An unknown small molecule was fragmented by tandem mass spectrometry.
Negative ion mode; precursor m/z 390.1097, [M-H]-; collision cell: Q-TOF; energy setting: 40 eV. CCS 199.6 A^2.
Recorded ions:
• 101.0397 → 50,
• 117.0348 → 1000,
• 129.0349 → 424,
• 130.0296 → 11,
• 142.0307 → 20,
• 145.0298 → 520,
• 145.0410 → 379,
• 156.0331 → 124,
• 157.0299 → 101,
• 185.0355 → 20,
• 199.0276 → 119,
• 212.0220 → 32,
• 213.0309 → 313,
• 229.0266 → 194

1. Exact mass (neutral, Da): 391.1168
2. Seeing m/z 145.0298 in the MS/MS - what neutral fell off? C12H11N3O3
3. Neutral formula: C21H17N3O5
4. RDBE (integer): 15
5. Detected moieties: amide; benzene ring
6. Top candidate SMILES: CC(C)Oc1ccc(-c2nonc2NC(=O)c2cc3ccccc3oc2=O)cc1
